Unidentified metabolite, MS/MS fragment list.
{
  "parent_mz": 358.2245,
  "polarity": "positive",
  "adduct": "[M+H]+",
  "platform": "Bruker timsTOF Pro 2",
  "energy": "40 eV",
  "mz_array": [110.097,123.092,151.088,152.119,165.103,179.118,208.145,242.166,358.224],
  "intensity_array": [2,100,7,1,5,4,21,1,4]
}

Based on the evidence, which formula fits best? C19H27N5O2. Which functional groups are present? amide, pyrrolidine, pyrazole. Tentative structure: n1nc(C23CCCC2CN(C(=O)Cc2c(C)nn(C)c2C)C3)oc1CC.
